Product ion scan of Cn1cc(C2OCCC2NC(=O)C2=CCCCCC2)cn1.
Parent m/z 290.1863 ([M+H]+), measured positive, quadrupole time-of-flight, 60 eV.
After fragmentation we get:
67.054; 1000
95.086; 869
93.070; 374
77.039; 285
91.055; 225
80.061; 165
65.039; 153
79.054; 118
